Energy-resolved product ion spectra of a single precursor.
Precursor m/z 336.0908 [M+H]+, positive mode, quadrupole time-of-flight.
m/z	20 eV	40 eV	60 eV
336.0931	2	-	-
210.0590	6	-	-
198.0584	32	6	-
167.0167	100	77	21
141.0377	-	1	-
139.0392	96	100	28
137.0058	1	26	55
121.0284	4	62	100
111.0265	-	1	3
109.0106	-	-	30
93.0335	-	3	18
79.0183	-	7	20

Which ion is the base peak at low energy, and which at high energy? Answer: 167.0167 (C8H7O2S+) and 121.0284 (C7H5O2+), respectively.
- Which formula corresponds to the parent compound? C16H17NO5S
- Which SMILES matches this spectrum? Cc1oc(CN(C)C(=O)c2cc3c(s2)CCOC3)cc1C(=O)O
